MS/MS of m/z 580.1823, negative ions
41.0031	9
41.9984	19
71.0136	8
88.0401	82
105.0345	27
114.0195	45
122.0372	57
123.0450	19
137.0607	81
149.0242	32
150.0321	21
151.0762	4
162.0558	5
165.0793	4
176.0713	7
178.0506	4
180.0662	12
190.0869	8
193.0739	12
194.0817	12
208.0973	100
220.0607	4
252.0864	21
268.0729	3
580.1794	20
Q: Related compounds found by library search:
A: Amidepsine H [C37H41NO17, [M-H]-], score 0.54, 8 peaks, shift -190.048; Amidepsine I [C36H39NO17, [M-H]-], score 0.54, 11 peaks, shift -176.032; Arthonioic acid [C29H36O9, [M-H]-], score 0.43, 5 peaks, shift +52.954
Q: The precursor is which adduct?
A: [M-H]-
Q: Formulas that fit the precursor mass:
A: C30H31NO11 (-0.2 ppm), C26H29FN9O2PS (+1.6 ppm), C18H35Cl2F2N9O4S (+3.1 ppm), C31H33ClFN3O3S (-3.3 ppm); 308 CHNOPSFCl formulas within 5 ppm
Q: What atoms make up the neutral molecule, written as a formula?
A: C30H31NO11
Q: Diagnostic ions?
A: 41.9984 = cyanate
Q: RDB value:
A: 16
Q: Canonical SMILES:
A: COc1cc(C)c(C(=O)Oc2cc(C)c(C(=O)Oc3cc(C)c(C(=O)NC(C)C(=O)O)c(O)c3)c(OC)c2)c(OC)c1
Q: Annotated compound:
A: Amidepsine E
Q: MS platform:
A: Orbitrap ID-X, MSn scans merged into one pseudo-MS2
Q: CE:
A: stepped or merged NCE 20/30/40/45/60
